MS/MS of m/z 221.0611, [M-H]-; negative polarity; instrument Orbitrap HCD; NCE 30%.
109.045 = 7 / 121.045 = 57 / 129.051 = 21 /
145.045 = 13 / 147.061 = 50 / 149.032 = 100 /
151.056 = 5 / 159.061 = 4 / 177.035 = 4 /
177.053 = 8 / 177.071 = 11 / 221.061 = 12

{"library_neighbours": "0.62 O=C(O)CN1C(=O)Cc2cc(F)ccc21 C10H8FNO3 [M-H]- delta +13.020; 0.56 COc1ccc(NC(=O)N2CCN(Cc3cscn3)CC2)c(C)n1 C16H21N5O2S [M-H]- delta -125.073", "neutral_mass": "222.0692", "formula": "C12H11FO3", "fragments": "177.071 C11H10FO-, 177.035 C10H6FO2-, 159.061 C11H8F-, 147.061 C10H8F-, 145.045 C10H6F-, 121.045 C8H6F-, 109.045 C7H6F-", "neutral_losses": "CO2 (carbon dioxide) to 177.071", "smiles": "O=C(O)C1C2CC1(c1cccc(F)c1)CO2"}
